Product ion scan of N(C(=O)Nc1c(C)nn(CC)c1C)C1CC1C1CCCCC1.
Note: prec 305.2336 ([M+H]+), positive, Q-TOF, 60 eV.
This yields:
166.0980 39
138.0667 100
137.0589 5
136.0512 4
123.0435 8
121.0403 14
111.0557 3
110.0721 9
97.0402 5
96.0692 12
95.0611 22
93.0454 3
83.0613 2
78.0350 3
69.0460 6
